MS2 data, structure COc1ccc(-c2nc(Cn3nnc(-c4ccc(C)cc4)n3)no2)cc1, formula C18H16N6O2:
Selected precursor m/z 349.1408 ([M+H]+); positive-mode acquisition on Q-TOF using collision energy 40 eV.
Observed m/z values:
77.039 ... 2% C6H5+, 107.049 ... 2% C7H7O+, 118.066 ... 9%, 133.053 ... 7%, 135.045 ... 13%, 144.045 ... 3% C9H6NO+, 158.061 ... 3%, 159.069 ... 100%, 189.067 ... 10% C10H9N2O2+
